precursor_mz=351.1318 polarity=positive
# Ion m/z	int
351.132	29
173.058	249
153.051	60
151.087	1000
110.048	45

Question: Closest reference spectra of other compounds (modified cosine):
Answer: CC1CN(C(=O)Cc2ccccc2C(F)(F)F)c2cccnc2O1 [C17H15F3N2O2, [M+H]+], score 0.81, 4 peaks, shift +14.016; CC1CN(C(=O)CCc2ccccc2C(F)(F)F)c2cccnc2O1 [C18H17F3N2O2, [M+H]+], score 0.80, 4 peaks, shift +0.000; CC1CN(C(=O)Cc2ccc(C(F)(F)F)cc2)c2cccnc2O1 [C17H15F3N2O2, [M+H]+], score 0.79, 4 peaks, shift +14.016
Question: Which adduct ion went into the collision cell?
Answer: [M+H]+
Question: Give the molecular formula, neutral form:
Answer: C18H17F3N2O2
Question: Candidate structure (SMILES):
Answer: CC1CN(C(=O)C(C)c2ccccc2C(F)(F)F)c2cccnc2O1
Question: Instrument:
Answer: Orbitrap ID-X
Question: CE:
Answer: 30% (normalized)
